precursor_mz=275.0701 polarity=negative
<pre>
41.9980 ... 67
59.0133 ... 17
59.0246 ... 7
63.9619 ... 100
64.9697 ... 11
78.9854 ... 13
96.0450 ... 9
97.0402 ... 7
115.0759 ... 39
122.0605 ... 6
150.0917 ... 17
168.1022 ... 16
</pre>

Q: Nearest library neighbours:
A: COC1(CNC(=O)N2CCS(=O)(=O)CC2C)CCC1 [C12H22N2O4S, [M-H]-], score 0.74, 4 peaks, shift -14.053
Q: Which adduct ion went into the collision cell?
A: [M-H]-
Q: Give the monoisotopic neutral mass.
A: 276.0780
Q: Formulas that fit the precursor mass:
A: C13H21ClS2 (+0.2 ppm), C9H18ClFO6 (-0.8 ppm), C11H9FN6O2 (+1.0 ppm), C10H16N2O5S (-2.2 ppm), C9H19F2O3PS (+4.8 ppm); 24 CHNOPSFCl formulas within 5 ppm
Q: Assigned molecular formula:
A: C10H16N2O5S
Q: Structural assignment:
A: O=C(O)CCCCC1C2NC(=O)NC2CS1(=O)=O
Q: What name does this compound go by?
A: Biotin sulfone
Q: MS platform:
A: Orbitrap ID-X
Q: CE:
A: NCE 60
